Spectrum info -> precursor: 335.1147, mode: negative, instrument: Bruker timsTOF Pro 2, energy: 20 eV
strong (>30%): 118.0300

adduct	[M-H]-
formula	C18H16N4O3
fragments	118.0300 C7H4NO-
smiles	c1(OCc2ccoc2C(=O)Nc2cnn(CC)c2)cccc(C#N)c1
